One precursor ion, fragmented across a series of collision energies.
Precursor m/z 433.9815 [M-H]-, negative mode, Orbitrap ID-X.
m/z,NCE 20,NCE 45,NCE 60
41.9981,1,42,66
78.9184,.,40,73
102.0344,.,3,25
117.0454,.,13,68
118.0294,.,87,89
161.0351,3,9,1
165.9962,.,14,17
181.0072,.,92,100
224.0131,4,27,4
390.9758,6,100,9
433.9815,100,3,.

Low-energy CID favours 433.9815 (C17H13BrN3O4S-), whereas high-energy CID favours 181.0072 (C7H5N2O2S-).
- Assign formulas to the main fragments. 224.0131 C8H6N3O3S-; 181.0072 C7H5N2O2S-; 165.9962 C7H4NO2S-; 117.0454 C7H5N2-; 78.9184 Br-; 41.9981 CNO-
- Write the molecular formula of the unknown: C17H14BrN3O4S
- Structure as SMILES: Cc1cc(Br)ccc1CC(=O)NS(=O)(=O)c1cccc(-c2nnco2)c1
